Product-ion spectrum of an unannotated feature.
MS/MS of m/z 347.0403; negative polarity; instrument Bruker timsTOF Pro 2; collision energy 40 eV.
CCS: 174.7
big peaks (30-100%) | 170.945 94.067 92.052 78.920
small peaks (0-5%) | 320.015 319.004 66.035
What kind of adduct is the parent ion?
[M-H]-
So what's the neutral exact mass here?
348.0473
State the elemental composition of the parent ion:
C16H16BrN2O2-
Which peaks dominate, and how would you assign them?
170.945 C6H4BrO-; 94.067 C6H8N-; 92.052 C6H6N-; 78.920 Br-
Can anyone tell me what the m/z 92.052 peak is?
C6H6N-
How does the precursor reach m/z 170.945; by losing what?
C10H12N2O
Characteristic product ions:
78.920 = bromide
Neutral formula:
C16H17BrN2O2
Double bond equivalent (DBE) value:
9
Which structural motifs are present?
amide, nitrile, benzene ring, aryl bromide
Structure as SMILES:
N#CC1(C(=O)NC2CCOc3c(Br)cccc32)CCCC1
